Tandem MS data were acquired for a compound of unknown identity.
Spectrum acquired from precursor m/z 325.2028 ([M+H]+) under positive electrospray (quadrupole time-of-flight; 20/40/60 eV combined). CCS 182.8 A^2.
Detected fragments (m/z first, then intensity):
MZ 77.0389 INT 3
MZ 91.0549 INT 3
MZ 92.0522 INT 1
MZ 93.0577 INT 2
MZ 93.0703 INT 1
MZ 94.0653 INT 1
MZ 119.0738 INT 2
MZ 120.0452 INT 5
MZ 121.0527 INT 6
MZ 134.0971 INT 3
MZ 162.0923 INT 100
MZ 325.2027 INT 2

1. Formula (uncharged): C19H24N4O
2. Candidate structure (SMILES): Cc1ccnc(C(NC(=O)c2cc(C)n(C3CC3)c2C)C2CC2)n1
